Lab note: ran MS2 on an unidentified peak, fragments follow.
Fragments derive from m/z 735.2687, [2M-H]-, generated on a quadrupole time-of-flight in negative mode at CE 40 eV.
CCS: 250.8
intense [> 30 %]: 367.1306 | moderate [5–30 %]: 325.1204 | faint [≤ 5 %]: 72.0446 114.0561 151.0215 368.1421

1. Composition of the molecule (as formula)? C17H21FN2O6
2. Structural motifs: carboxylic acid; amide; benzene ring; morpholine; aryl fluoride
3. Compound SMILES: CC(=O)N(CC(=O)O)CC1CN(C(=O)COc2ccccc2F)CCO1
